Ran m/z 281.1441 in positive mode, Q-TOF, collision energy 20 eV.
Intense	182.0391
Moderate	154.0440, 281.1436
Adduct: [M+H]+
Formula: C13H20N4OS
Fragments: 182.0391 C7H8N3OS+, 154.0440 C6H8N3S+
Smiles: Cc1cc(N)nc(SCC(=O)N2CCCCCC2)n1
